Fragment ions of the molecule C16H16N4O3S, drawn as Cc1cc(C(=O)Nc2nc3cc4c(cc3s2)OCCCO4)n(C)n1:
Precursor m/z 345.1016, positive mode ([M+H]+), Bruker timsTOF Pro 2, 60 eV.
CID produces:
big peaks | 123.0562 [C6H7N2O+],179.9993 [C7H4N2O2S+],207.9939,249.0336 [C11H9N2O3S+]
mid-size peaks | 97.0767 [C5H9N2+],162.9965 [C7H3N2OS+],190.9918 [C8H3N2O2S+],193.0080 [C8H5N2O2S+]
